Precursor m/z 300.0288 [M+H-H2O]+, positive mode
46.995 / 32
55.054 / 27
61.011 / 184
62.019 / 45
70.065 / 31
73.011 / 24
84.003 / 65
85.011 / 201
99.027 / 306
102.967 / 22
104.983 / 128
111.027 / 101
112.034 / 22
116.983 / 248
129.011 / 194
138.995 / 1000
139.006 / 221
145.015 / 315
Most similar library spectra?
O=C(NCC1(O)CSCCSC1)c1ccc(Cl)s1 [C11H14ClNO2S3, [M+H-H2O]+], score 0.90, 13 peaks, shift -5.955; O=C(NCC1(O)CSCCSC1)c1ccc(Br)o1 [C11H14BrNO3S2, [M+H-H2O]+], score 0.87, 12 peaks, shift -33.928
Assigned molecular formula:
C13H16ClNO2S2
Major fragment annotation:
145.015 C6H9S2+, 138.995 C7H4ClO+, 99.027 C5H7S+
Tentative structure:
C1SCCSCC1(O)CNC(=O)c1cccc(Cl)c1
Which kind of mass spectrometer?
Orbitrap ID-X
Collision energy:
60% (normalized)
